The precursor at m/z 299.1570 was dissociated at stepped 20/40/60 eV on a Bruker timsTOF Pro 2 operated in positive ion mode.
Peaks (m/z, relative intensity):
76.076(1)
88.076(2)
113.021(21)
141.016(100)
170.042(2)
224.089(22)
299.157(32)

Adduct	[M+H]+
Neutral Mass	298.1493
Precursor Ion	C15H21F2N2O2+
Formula	C15H20F2N2O2
Rdbe	6
Smiles	NCCCOC1CCN(C(=O)c2ccc(F)cc2F)CC1
